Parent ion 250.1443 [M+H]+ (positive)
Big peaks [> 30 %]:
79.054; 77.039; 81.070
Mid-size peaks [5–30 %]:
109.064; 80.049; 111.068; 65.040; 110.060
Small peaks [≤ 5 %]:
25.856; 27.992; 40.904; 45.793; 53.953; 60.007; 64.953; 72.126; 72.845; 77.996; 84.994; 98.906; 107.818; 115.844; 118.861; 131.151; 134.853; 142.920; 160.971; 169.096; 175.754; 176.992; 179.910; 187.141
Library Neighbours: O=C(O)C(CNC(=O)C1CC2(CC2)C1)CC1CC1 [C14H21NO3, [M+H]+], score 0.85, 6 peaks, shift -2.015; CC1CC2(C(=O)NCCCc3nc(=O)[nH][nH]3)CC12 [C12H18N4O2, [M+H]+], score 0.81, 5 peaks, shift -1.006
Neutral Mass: 249.1365
Candidate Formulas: C7H19N7OS (-0.6 ppm), C14H19NO3 (+2.1 ppm), C12H21F2NS (+3.0 ppm), C12H16FN5 (-7.8 ppm), C7H16FN7O2 (+8.3 ppm); 8 CHNOPSFCl formulas within 10 ppm
Formula: C14H19NO3
Fragments: 109.064 C7H9O+; 81.070 C6H9+; 80.049 C5H6N+; 79.054 C6H7+; 77.039 C6H5+
Smiles: C=C1CC(C)(C(=O)NC2CC2C2CC2C(=O)O)C1
Instrument: Bruker timsTOF Pro 2
Collision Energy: 60 eV
